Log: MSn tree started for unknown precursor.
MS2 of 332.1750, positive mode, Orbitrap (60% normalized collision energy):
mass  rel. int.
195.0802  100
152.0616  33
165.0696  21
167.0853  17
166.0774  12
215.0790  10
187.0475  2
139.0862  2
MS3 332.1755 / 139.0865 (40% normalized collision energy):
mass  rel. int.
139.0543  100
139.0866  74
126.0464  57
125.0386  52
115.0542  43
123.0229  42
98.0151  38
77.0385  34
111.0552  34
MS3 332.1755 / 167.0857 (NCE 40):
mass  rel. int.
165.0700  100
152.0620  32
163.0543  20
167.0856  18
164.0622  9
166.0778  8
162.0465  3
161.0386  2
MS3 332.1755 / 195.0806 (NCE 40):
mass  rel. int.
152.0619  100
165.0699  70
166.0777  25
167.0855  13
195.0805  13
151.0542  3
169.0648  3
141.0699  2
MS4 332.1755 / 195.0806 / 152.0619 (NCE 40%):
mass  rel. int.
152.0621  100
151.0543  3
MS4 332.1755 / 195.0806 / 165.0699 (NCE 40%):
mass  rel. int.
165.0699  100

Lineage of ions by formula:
C21H22N3O+, minus C8H11N3O gives C13H11+
C21H22N3O+, minus C7H11N3 gives C14H11O+, minus C2H3O gives C12H8+
C21H22N3O+, minus C7H11N3 gives C14H11O+, minus CH2O gives C13H9+
adduct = [M+H]+
formula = C21H21N3O
smiles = Cn1nc2c(c1NC(=O)c1ccc(Cc3ccccc3)cc1)CCC2
